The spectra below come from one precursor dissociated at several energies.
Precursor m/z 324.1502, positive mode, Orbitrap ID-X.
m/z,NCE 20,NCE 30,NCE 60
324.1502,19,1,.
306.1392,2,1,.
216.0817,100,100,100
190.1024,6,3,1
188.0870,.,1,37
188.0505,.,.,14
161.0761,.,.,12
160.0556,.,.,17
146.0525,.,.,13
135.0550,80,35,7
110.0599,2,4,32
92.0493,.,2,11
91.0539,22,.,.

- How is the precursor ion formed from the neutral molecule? [M+H]+
- Molecular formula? C19H18FN3O
- Which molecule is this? 1-ETHYL-4-(4-FLUOROPHENYL)-N-[(PYRIDIN-2-YL)METHYL]-1H-PYRROLE-2-CARBOXAMIDE
- SMILES: CCn1cc(-c2ccc(F)cc2)cc1C(=O)NCc1ccccn1
